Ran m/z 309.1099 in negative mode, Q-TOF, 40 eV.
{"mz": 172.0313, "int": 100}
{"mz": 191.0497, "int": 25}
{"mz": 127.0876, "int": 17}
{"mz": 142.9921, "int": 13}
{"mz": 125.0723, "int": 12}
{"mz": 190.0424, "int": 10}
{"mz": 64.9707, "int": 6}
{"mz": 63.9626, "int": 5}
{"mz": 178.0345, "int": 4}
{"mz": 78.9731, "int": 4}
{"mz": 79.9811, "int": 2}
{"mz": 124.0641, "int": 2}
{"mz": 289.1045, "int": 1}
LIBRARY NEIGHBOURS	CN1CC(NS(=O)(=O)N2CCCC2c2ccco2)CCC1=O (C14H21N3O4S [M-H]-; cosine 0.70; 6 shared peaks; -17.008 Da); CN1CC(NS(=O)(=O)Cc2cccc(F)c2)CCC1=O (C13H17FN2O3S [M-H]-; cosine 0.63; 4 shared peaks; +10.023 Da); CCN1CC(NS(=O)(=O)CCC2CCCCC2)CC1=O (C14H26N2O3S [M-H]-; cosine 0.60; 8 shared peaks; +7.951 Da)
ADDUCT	[M-H]-
CANDIDATE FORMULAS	C20H16F2O (+0.8 ppm), C15H14N6O2 (-2.1 ppm), C12H20F2N2O3S (+2.9 ppm), C17H23ClOS (+4.4 ppm), C10H17F3N6S (-5.1 ppm); 43 CHNOPSFCl formulas within 10 ppm
FORMULA	C12H20F2N2O3S
PRECURSOR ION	C12H19F2N2O3S-
FRAGMENTS	191.0497 C6H11N2O3S-, 172.0313 C6H8N2O2S-, 142.9921 C4H3N2O2S-, 127.0876 C6H11N2O-, 125.0723 C6H9N2O-
RDBE	3
GROUPS	lactam, sulfonamide
SMILES	CCN1CC(NS(=O)(=O)CC2CCCC2(F)F)CC1=O
